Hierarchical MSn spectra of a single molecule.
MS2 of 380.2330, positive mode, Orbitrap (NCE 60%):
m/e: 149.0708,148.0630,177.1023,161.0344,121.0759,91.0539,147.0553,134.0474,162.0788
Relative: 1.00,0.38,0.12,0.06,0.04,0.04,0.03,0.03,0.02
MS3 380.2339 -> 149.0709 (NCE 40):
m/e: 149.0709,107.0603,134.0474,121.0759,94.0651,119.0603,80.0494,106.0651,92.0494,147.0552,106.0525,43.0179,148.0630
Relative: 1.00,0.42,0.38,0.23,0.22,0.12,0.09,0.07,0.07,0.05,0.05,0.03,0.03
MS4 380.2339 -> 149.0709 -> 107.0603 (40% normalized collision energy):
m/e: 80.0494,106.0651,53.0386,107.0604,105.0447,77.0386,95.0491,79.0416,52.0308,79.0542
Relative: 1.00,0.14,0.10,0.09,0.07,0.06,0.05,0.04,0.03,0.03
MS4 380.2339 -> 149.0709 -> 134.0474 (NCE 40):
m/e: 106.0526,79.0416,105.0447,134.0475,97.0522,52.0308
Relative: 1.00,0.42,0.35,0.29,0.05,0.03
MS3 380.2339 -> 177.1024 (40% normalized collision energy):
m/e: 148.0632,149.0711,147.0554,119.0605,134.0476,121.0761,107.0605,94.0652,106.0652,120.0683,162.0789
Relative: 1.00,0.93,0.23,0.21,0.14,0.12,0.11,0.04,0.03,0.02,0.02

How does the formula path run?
C23H30N3O2+ -(C15H21NO)-> C8H9N2O+ -(C2H2O)-> C6H7N2+
C23H30N3O2+ -(C15H21NO)-> C8H9N2O+ -(CH3)-> C7H6N2O+
C23H30N3O2+ -(C13H17NO)-> C10H13N2O+
Adduct	[M+H]+
Formula	C23H29N3O2
Smiles	CCN(C)c1ccccc1NC(=O)N1CC2(CCOCC2)C1c1ccccc1
Name	N-{2-[ethyl(methyl)amino]phenyl}-1-phenyl-7-oxa-2-azaspiro[3.5]nonane-2-carboxamide
